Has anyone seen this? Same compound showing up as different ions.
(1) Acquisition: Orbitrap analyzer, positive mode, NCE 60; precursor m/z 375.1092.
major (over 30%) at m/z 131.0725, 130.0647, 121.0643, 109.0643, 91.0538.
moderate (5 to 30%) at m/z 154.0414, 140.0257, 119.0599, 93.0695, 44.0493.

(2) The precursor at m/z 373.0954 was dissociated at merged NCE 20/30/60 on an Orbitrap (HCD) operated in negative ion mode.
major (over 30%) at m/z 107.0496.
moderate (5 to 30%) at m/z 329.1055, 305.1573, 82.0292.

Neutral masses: 374.1019 from 375.1092 as [M+H]+, 374.1027 from 373.0954 as [M-H]-.
FORMULA: C19H19ClN2O4
FRAGMENTS: from the [M-H]- precursor, 329.1055 C18H18ClN2O2-, 107.0496 C7H7O-, 82.0292 C4H4NO-
SMILES: Cc1ccccc1OCC(=O)NCC1CN(c2cccc(Cl)c2)C(=O)O1
